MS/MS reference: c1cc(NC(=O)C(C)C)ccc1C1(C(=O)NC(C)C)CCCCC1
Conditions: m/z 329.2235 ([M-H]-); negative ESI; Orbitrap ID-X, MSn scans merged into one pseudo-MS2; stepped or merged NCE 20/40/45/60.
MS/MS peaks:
ABUNDANT [above 30% of base peak]: [329.2218, 242.1538]
LESS ABUNDANT [5-30%]: [259.1802, 244.1692, 214.1226, 172.1124, 144.0813, 41.9980]
LOW ABUNDANCE [below 5%]: [243.1614, 162.0911, 86.0604]
